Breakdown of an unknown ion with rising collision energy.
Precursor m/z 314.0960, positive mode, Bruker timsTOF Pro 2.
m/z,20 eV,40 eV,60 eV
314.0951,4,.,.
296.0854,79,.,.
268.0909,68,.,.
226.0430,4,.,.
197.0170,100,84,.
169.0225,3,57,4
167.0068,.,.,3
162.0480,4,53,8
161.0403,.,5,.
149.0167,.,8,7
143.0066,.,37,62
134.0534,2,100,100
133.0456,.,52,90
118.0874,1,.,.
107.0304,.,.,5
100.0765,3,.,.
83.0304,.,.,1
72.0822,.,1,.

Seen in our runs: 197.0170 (C10H7ClFO+) tops the low-energy scan, 134.0534 (C9H7F+) tops the high-energy scan.
1. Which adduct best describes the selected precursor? [M+H]+
2. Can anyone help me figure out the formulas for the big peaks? 296.0854 C15H16ClFNO2+; 268.0909 C14H16ClFNO+; 197.0170 C10H7ClFO+; 169.0225 C9H7ClF+; 143.0066 C7H5ClF+; 134.0534 C9H7F+; 133.0456 C9H6F+
3. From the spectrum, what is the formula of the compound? C15H17ClFNO3
4. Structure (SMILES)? CC(C)(CNC(=O)C1CC1c1c(F)cccc1Cl)C(=O)O
